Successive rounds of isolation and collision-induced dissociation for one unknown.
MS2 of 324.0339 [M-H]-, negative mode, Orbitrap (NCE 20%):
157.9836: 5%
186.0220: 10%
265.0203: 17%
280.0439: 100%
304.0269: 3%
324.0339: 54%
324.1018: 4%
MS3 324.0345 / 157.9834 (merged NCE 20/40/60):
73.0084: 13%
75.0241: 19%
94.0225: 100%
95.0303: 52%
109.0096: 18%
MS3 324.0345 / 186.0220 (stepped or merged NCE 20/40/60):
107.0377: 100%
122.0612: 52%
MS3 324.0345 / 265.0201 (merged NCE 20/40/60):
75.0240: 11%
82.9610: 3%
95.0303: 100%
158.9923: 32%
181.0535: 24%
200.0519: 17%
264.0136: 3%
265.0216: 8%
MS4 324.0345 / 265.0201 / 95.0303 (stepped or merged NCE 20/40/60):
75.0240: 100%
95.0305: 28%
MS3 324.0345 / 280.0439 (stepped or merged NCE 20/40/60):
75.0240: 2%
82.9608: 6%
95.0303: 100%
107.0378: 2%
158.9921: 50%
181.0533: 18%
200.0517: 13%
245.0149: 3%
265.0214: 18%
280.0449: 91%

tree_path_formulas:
C14H11FNO5S-, minus C7H3FO2 gives C7H8NO3S-
C14H11FNO5S-, minus C2H3O2 gives C12H8FNO3S-, minus C6H4NO3S gives C6H4F-
C14H11FNO5S-, minus CO2 gives C13H11FNO3S-
1. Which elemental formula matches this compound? C14H12FNO5S
2. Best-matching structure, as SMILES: COc1ccccc1NS(=O)(=O)c1cc(C(=O)O)ccc1F
